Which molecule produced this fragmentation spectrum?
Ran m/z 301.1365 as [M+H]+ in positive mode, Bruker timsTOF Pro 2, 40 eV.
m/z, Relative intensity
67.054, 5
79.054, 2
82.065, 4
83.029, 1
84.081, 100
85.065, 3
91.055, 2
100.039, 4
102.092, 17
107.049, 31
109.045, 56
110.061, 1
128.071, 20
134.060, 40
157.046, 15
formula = C14H18F2N2O3
smiles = O=C(NCc1ccccc1OC(F)F)N1CCC(O)CC1
name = N-{[2-(difluoromethoxy)phenyl]methyl}-4-hydroxypiperidine-1-carboxamide
